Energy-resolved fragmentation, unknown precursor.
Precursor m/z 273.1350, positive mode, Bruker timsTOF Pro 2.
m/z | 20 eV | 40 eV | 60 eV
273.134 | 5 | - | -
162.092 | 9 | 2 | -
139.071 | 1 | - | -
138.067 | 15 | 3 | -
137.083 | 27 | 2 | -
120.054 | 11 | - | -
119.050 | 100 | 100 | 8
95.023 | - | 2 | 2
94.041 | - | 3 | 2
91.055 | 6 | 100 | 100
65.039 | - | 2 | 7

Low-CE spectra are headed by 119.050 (C8H7O+); high-CE spectra are headed by 91.055 (C7H7+).
{"adduct": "[M+H]+", "fragments": "138.067 C6H8N3O+; 137.083 C6H9N4+; 119.050 C8H7O+; 91.055 C7H7+", "formula": "C14H16N4O2", "smiles": "Cc1ccccc1C(=O)NCCNC(=O)c1ccn[nH]1"}
